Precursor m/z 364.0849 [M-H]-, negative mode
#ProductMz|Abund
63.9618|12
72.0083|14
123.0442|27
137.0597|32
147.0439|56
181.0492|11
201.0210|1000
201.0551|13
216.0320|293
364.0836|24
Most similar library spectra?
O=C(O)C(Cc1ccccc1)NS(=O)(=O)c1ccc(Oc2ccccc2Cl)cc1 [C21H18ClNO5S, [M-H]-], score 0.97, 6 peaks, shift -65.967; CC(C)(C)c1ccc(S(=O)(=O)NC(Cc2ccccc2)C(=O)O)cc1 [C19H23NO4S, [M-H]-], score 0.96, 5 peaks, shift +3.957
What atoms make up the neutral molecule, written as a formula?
C17H19NO6S
Precursor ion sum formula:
C17H18NO6S-
Predicted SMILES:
COc1ccc(OC)c(S(=O)(=O)NC(Cc2ccccc2)C(=O)O)c1
Instrument:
Orbitrap ID-X
Collision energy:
30% (normalized)
